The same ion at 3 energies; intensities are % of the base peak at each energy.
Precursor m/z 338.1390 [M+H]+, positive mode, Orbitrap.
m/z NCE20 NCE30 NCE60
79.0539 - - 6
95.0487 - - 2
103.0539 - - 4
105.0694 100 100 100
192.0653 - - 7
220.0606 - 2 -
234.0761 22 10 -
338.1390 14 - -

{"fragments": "234.0761 C12H12NO4+; 105.0694 C8H9+", "formula": "C20H19NO4", "smiles": "c1cc(OC)cc2c(OCc3ccccc3C)cc(C(=O)OC)nc12"}
